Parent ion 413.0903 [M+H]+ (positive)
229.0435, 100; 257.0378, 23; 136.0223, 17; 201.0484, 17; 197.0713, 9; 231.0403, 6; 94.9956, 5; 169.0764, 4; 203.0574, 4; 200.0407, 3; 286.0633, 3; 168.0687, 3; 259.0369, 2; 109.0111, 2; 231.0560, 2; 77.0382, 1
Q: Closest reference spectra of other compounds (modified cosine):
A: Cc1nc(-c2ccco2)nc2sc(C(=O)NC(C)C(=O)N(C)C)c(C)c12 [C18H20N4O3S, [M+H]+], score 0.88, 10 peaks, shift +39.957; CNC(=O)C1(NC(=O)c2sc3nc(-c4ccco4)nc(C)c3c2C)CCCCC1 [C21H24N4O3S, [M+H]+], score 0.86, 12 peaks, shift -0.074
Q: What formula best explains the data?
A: C17H15F3N4O3S
Q: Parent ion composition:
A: C17H16F3N4O3S+
Q: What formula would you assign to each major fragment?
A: 257.0378 C13H9N2O2S+, 229.0435 C12H9N2OS+
Q: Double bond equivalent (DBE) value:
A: 11
Q: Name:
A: 2-{[2-(furan-2-yl)-4,5-dimethylthieno[2,3-d]pyrimidin-6-yl]formamido}-N-(2,2,2-trifluoroethyl)acetamide
Q: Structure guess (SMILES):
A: C(=O)(CNC(=O)c1sc2nc(-c3ccco3)nc(C)c2c1C)NCC(F)(F)F
Q: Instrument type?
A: Bruker timsTOF Pro 2
Q: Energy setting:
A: 60 eV
Q: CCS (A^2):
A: 199.5
